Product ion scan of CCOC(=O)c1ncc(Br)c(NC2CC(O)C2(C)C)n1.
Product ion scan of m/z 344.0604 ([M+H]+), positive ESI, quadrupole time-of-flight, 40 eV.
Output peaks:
strong (>30%): 171.9510 [C4H3BrN3+]
medium (5-30%): 81.0710 [C6H9+] 144.9403 173.9668 [C4H5BrN3+] 189.9616 [C4H5BrN3O+] 197.9663 [C6H5BrN3+] 199.9459 [C5H3BrN3O+]
CCS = 170.5
